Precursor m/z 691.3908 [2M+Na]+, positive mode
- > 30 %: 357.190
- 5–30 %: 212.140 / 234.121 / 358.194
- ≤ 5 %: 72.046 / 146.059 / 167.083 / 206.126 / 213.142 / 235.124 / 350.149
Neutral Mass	334.2005
Formula	C17H26N4O3
Smiles	CN(C)C(=O)N1CCN(C(=O)c2noc3c2CCCC3)C(C)(C)C1
Instrument	Bruker timsTOF Pro 2
Collision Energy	60 eV
Ccs	251.2
